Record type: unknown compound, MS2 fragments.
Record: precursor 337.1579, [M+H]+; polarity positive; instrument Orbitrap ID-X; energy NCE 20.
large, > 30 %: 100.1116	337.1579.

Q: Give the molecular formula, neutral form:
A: C17H24N2O3S
Q: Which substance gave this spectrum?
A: 2-(diethylamino)ethyl (2-methyl-3-oxo-3,4-dihydro-2H-1,4-benzothiazin-2-yl)acetate
Q: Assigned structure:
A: C(C)N(CC)CCOC(=O)CC1(C)Sc2ccccc2NC1=O
